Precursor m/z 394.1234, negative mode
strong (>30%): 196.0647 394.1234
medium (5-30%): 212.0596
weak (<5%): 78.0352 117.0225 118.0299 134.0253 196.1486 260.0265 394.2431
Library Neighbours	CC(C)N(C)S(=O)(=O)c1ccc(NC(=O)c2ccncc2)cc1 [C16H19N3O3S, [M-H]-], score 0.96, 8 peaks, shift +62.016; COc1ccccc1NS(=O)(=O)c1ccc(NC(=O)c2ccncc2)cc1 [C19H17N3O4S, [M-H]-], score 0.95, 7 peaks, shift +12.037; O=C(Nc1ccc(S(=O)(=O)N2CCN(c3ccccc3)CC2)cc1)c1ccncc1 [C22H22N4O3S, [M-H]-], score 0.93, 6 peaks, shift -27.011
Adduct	[M-H]-
Candidate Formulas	C21H21N3O3S (+0.8 ppm), C18H19F2N3O5 (+3.5 ppm), C14H23F5NO4P (+5.5 ppm), C14H22FN3O9 (-8.4 ppm), C24H17N3O3 (+9.3 ppm); 139 CHNOPSFCl formulas within 10 ppm
Formula	C21H21N3O3S
Fragments	196.0647 C12H8N2O-, 118.0299 C7H4NO-, 117.0225 C7H3NO-, 78.0352 C5H4N-
Rdbe	13
Smiles	CC(C)c1ccc(NS(=O)(=O)c2ccc(NC(=O)c3ccncc3)cc2)cc1
Instrument	Bruker timsTOF Pro 2
Collision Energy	20/40/60 eV combined
Ccs	197.7
